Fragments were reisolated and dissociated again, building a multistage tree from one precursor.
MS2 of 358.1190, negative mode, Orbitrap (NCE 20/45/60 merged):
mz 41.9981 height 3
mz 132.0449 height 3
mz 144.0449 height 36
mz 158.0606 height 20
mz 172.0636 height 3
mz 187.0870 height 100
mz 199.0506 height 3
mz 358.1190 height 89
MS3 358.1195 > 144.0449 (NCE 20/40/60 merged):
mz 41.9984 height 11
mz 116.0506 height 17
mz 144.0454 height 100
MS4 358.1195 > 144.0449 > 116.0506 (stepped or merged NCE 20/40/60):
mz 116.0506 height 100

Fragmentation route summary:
C21H16N3O3- -(C12H10N2O2)-> C9H6NO- -(CO)-> C8H6N-
Which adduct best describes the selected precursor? [M-H]-
What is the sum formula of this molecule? C21H17N3O3
Write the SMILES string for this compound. O=C1Nc2ccccc2C12CCN(C(=O)c1c[nH]c(=O)c3ccccc13)C2
